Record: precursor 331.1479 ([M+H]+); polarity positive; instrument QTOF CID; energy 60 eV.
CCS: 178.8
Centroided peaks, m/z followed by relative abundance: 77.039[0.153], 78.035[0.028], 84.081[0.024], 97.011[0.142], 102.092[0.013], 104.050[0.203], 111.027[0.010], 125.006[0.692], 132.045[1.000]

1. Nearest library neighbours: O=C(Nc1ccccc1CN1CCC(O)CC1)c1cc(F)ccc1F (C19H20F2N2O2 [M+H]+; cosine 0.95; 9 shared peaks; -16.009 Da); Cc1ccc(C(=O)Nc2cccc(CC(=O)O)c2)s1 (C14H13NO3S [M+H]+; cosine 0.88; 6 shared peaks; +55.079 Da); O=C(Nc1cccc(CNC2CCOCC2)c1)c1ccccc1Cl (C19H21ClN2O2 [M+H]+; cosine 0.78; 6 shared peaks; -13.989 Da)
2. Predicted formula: C18H22N2O2S
3. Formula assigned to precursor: C18H23N2O2S+
4. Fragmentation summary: 132.045 C8H6NO+, 125.006 C6H5OS+, 104.050 C7H6N+
5. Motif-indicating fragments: 84.081 = tetrahydropyridinium (piperidine type), 77.039 = phenyl
6. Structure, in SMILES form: Cc1cscc1C(=O)Nc1ccccc1CN1CCC(O)CC1
7. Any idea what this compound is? N-{2-[(4-hydroxypiperidin-1-yl)methyl]phenyl}-4-methylthiophene-3-carboxamide
